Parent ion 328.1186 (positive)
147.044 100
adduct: [M+H]+
formula: C18H17NO5
precursor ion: C18H18NO5+
class: Organic acids and derivatives > Carboxylic acids and derivatives > Amino acids, peptides, and analogues
smiles: O=C(C=Cc1ccc(O)cc1)NC(Cc1ccc(O)cc1)C(=O)O
name: (2S)-3-(4-hydroxyphenyl)-2-[3-(4-hydroxyphenyl)prop-2-enamido]propanoic acid
reported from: Theobroma cacao, Allium atroviolaceum
instrument: Orbitrap ID-X
collision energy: 15% (normalized)
